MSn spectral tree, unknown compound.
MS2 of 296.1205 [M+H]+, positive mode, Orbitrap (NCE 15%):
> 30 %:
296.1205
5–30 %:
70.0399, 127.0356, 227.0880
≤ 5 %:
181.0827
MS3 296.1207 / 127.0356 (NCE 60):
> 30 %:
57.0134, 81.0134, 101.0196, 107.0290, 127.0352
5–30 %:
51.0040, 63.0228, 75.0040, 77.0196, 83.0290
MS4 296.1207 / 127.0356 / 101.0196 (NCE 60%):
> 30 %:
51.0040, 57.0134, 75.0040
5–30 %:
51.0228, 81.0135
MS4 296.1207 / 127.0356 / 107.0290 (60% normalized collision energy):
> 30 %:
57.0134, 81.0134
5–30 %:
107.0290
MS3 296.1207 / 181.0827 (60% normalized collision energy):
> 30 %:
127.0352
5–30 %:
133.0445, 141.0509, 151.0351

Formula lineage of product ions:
C14H16F2N3O2+, minus C7H11N3O2 gives C7H5F2+, minus C2H2 gives C5H3F2+
C14H16F2N3O2+, minus C7H11N3O2 gives C7H5F2+, minus FH gives C7H4F+
C14H16F2N3O2+, minus C3H5N3O2 gives C11H11F2+
1. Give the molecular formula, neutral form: C14H15F2N3O2
2. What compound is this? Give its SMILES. OCC1COC(Cn2cncn2)(c2ccc(F)cc2F)C1
